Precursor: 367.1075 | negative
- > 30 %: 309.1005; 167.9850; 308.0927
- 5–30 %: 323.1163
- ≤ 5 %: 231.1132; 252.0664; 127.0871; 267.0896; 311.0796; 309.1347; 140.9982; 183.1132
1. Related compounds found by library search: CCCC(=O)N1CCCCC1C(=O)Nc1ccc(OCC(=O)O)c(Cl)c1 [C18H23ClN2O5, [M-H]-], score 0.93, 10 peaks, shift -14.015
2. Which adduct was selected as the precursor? [M-H]-
3. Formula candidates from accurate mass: C13H22F2N4O2S2 (-1.2 ppm), C19H20F3O2P (-1.4 ppm), C17H21ClN2O5 (+2.4 ppm), C14H18FN6O3P (-3.9 ppm), C12H21FN4O6S (-4.9 ppm); 61 CHNOPSFCl formulas within 5 ppm
4. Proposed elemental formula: C17H21ClN2O5
5. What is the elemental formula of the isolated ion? C17H20ClN2O5-
6. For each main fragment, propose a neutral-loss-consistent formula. 323.1163 C16H20ClN2O3-, 309.1005 C15H18ClN2O3-, 308.0927 C15H17ClN2O3-, 231.1132 C13H15N2O2-, 167.9850 C7H3ClNO2-
7. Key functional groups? carboxylic acid; amide; benzene ring; piperidine; aryl chloride
8. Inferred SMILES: CCC(=O)N1CCCCC1C(=O)Nc1ccc(OCC(=O)O)c(Cl)c1
9. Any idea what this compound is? 2-[2-chloro-4-(1-propanoylpiperidine-2-amido)phenoxy]acetic acid
10. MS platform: Orbitrap ID-X
11. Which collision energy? NCE 30
